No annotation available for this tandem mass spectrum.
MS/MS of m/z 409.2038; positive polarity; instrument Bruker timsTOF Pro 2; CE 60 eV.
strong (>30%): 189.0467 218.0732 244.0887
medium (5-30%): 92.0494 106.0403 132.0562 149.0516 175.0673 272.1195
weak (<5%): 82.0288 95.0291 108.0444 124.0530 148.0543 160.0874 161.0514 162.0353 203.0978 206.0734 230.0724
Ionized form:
[M+H]+
Exact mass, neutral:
408.1962
Molecular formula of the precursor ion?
C23H26FN4O2+
Identify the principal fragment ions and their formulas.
244.0887 C13H11FN3O+, 218.0732 C11H9FN3O+, 189.0467 C10H6FN2O+
Looking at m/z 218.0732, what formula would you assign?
C11H9FN3O+
Which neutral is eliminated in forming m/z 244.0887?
C10H15NO
Candidate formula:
C23H25FN4O2
Hydrogen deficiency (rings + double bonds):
13
What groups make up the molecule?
secondary amine, aniline nitrogen, benzene ring, piperidine, pyrimidine, aryl fluoride
Q: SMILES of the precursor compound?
Fc1ccc(Oc2ccnc(N3CCC(NCCOc4ccccc4)CC3)n2)cc1
